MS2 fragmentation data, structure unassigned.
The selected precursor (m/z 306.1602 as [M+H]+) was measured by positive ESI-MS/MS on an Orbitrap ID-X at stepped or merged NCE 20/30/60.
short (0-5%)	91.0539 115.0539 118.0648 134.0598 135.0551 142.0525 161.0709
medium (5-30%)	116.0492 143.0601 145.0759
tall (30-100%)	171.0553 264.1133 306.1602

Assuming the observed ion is [M+H]+, M is 306.1602 - 1.0073 = 305.1529 Da.
Even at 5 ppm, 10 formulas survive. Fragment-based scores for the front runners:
C19H19N3O +0.4 ppm, 100%
C11H21ClFN7 -0.6 ppm, 77%
C16H20FN3O2 -3.4 ppm, 78%
Given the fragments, C19H19N3O is the most plausible formula (+0.4 ppm; RDBE 12).
So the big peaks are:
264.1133 C16H14N3O+, loss of propene (C3H6)
171.0553 C10H7N2O+, loss of C9H13N
145.0759 C9H9N2+, loss of C10H11NO
143.0601 C9H7N2+, loss of C10H13NO
116.0492 C8H6N+, loss of C11H14N2O
Correct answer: C(=O)(Nc1cccc(C(C)C)c1)c1ccc(-n2cccn2)cc1 with formula C19H19N3O
